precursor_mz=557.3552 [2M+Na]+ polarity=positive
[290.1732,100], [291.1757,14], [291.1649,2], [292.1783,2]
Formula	C15H25NO3
Rdbe	4
Instrument	Bruker timsTOF Pro 2
Collision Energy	60 eV
Ccs	241.7
